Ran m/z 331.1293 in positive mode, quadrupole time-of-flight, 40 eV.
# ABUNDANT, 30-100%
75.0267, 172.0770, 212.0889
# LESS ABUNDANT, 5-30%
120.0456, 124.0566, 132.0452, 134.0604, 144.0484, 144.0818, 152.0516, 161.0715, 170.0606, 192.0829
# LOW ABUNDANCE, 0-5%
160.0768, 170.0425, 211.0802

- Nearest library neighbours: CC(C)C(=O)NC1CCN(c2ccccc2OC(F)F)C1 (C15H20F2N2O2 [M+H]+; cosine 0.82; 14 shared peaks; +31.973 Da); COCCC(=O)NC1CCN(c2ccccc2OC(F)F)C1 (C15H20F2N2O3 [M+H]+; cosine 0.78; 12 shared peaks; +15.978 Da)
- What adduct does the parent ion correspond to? [M+H]+
- Neutral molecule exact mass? 330.1214
- Molecular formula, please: C15H20F2N2O2S
- Formula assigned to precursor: C15H21F2N2O2S+
- Please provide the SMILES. CSC(C)C(=O)NC1CCN(c2ccccc2OC(F)F)C1
